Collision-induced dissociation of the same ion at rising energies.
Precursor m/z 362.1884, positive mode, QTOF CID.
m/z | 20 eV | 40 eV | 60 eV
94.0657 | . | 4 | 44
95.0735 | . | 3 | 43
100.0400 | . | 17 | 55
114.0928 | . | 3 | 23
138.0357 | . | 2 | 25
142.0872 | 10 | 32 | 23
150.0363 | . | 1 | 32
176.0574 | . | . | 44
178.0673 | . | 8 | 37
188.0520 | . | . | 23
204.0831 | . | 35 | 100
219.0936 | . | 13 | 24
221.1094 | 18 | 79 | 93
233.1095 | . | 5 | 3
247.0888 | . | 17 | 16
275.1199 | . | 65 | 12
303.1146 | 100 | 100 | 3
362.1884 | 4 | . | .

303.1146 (C16H16FN2O3+) is most intense at low collision energy but is overtaken by 204.0831 (C12H11FNO+) at high collision energy.
{"adduct": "[M+H]+", "fragments": "303.1146 C16H16FN2O3+, 275.1199 C15H16FN2O2+, 247.0888 C13H12FN2O2+, 221.1094 C12H14FN2O+, 219.0936 C12H12FN2O+, 204.0831 C12H11FNO+, 188.0520 C11H7FNO+, 178.0673 C10H9FNO+", "formula": "C19H24FN3O3", "smiles": "CCCNC(=O)CCC(=O)N1CCC(c2noc3cc(F)ccc23)CC1"}
